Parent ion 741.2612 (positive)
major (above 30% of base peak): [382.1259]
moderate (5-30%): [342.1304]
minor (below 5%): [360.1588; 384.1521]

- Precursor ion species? [2M+Na]+
- Give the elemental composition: C19H21NO6
- Elucidated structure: O1CCCOc2ccc(CCC(=O)NCc3cc(C(=O)O)c(C)o3)cc21
- Identify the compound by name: 5-{[3-(3,4-dihydro-2H-1,5-benzodioxepin-7-yl)propanamido]methyl}-2-methylfuran-3-carboxylic acid
- Instrument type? Bruker timsTOF Pro 2
- Collision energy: 40 eV
- CCS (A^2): 247.7
